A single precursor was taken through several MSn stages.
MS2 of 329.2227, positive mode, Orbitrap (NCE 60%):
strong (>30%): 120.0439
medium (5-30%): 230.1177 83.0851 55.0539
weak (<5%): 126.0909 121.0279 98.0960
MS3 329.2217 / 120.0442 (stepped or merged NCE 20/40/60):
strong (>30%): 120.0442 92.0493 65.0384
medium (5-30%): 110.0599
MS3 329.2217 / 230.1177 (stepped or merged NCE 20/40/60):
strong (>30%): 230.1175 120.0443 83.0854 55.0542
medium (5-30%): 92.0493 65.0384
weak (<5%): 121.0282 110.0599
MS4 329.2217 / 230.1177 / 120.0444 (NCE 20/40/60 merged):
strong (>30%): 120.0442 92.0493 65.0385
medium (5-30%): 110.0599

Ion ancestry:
C20H29N2O2+, minus C13H23NO gives C7H6NO+
C20H29N2O2+, minus C6H13N gives C14H16NO2+, minus C7H10O gives C7H6NO+
Adduct: [M+H]+
Formula: C20H28N2O2
Smiles: O=C(Nc1ccc(C(=O)N2CCCCCC2)cc1)C1CCCCC1
Name: N-[4-(1-azepanylcarbonyl)phenyl]cyclohexanecarboxamide
